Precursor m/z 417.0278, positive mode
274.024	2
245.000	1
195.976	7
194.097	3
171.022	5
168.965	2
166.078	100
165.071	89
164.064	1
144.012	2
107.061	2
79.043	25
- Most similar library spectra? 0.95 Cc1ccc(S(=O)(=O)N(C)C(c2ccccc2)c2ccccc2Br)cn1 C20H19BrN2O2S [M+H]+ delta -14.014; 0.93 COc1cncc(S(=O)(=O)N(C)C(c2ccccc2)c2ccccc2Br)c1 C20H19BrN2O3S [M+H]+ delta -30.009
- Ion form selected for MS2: [M+H]+
- Molecule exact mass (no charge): 416.0194
- Which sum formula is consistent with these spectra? C19H17BrN2O2S
- Precursor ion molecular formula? C19H18BrN2O2S+
- Fragment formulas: 195.976 C8H7BrN+, 194.097 C14H12N+, 171.022 C6H7N2O2S+, 166.078 C13H10+, 165.071 C13H9+, 79.043 C5H5N+
- Proposed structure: CN(C(c1ccccc1)c1ccccc1Br)S(=O)(=O)c1cccnc1
- Which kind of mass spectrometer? Bruker timsTOF Pro 2
- Which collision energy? 60 eV
- Collision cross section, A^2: 182.3
